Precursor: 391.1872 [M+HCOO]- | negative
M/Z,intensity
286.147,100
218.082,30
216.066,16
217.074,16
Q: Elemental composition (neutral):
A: C19H26N2O4
Q: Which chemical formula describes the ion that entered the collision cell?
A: C20H27N2O6-
Q: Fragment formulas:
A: 286.147 C17H20NO3-, 218.082 C12H12NO3-, 216.066 C12H10NO3-
Q: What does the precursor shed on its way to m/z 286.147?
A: C3H7NO3
Q: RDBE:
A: 8
Q: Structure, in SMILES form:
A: NC(=O)CC1(O)CCCN(C(=O)c2cccc(OC3CCCC3)c2)C1
Q: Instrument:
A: Bruker timsTOF Pro 2
Q: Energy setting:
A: 40 eV
Q: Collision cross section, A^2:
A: 189.5
